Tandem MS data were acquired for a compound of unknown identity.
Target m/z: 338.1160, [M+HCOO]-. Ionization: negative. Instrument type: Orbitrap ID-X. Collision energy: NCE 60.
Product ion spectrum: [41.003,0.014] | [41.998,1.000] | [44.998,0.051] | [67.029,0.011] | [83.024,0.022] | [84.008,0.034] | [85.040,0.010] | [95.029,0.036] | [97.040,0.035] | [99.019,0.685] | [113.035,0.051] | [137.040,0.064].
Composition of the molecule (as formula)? C14H16FN3O3. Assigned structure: Cc1nocc1NC(=O)NCC(C)(O)c1ccc(F)cc1.
